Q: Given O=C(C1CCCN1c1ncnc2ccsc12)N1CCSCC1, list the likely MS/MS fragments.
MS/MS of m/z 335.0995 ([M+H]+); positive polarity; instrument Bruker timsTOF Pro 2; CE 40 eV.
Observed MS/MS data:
HIGH [30-100%]: [335.100 205.067 204.060 177.037]
MID [5-30%]: [176.030 175.033 164.029 150.026 136.010]
LOW [0-5%]: [232.055 178.057 163.034]
Ion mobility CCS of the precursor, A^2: 174.8
